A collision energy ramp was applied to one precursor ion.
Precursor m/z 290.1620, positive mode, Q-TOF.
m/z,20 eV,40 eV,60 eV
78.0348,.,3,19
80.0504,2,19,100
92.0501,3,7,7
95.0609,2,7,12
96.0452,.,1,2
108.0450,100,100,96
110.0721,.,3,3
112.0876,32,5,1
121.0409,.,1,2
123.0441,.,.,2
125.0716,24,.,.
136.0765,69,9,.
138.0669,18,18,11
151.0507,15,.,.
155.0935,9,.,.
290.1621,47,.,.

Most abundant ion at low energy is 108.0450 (C6H6NO+); at high energy it is 80.0504 (C5H6N+).
In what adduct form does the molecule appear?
[M+H]+
Fragment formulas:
151.0507 C7H7N2O2+; 138.0669 C6H8N3O+; 136.0765 C8H10NO+; 125.0716 C6H9N2O+; 112.0876 C5H10N3+; 108.0450 C6H6NO+; 95.0609 C5H7N2+; 80.0504 C5H6N+
Which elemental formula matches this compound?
C14H19N5O2
SMILES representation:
CCOc1ncccc1CNC(=O)Nc1c(C)n[nH]c1C
